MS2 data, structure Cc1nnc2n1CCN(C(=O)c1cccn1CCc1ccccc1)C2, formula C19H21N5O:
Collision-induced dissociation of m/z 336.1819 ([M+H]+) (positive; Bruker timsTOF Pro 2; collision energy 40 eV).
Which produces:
strong (>30%): 105.0702 [C8H9+] 131.0496 170.0970 [C12H12N+] 198.0923 [C13H12NO+]
medium (5-30%): 96.0559 [C4H6N3+] 103.0547 [C8H7+] 137.0831 [C6H9N4+] 139.0983 [C6H11N4+] 165.0780 [C7H9N4O+] 168.0815 [C12H10N+] 180.0817 [C13H10N+] 336.1828 [C19H22N5O+]
